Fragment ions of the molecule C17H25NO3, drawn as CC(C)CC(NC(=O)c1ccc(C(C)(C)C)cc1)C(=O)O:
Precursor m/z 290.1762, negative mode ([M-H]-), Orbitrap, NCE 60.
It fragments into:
82.0654 100
41.9979 51 CNO-
66.0342 43
246.1848 10
